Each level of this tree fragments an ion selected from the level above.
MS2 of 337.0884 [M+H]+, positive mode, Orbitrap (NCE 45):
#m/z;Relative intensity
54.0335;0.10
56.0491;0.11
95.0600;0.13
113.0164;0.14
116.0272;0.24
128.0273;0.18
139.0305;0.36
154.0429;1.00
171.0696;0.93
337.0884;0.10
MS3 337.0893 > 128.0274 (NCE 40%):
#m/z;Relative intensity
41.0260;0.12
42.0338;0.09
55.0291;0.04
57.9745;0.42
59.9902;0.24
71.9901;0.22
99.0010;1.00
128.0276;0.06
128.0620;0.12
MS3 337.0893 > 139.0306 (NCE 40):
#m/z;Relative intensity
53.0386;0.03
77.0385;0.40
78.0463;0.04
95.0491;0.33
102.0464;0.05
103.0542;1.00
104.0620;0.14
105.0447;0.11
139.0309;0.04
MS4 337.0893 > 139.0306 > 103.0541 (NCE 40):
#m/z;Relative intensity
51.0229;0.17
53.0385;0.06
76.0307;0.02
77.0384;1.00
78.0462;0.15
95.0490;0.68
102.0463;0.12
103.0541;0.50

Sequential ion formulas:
C15H18ClN4OS+ -(C11H12ClNO)-> C4H6N3S+
C15H18ClN4OS+ -(C7H10N4OS)-> C8H8Cl+ -(ClH)-> C8H7+
1. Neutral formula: C15H17ClN4OS
2. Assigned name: 3-(3-Chlorophenyl)-N-[1-(5-methyl-1,3,4-thiadiazol-2-yl)azetidin-3-yl]propanamide
3. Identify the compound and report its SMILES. n1nc(C)sc1N1CC(NC(=O)CCc2cccc(Cl)c2)C1
